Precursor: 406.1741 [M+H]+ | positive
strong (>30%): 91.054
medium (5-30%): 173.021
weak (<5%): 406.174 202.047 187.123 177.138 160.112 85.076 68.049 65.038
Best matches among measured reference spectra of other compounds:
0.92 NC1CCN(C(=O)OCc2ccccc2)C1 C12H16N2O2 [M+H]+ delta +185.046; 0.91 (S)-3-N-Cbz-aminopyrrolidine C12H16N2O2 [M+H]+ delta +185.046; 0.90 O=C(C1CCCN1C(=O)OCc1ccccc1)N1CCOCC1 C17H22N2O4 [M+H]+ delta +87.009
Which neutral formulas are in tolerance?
C21H22F3N3O2 (+1.0 ppm), C17H24N7O3P (-2.5 ppm), C18H24ClN7O2 (-2.9 ppm), C15H33ClFN3O2S2 (-4.6 ppm); 60 CHNOPSFCl formulas within 5 ppm
Give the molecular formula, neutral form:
C21H22F3N3O2
Annotated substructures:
amide; tertiary amine; benzene ring; pyrrolidine; trifluoromethyl
Canonical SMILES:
O=C(CNC(=O)c1cccc(C(F)(F)F)c1)NC1CCN(Cc2ccccc2)C1
Instrument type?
Orbitrap ID-X
Energy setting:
NCE 45%
